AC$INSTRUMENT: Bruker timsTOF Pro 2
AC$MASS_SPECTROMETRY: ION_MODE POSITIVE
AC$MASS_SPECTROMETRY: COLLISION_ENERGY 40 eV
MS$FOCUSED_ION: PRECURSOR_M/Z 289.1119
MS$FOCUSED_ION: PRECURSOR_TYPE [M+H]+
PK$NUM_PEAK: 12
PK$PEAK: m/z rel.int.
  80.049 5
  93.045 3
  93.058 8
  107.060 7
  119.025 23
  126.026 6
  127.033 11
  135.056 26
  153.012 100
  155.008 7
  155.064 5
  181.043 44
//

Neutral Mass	288.1045
Precursor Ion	C14H17N4OS+
Fragments	181.043 C8H9N2OS+; 153.012 C6H5N2OS+; 135.056 C7H7N2O+; 127.033 C5H7N2S+; 126.026 C5H6N2S+; 119.025 C6H3N2O+; 107.060 C6H7N2+; 93.058 C6H7N+
Formula	C14H16N4OS
Rdbe	9
Groups	urea, thioether, pyridine
Smiles	c1(CNC(=O)Nc2ccc(SCC)nc2)ccncc1
Name	3-[6-(ethylsulfanyl)pyridin-3-yl]-1-[(pyridin-4-yl)methyl]urea
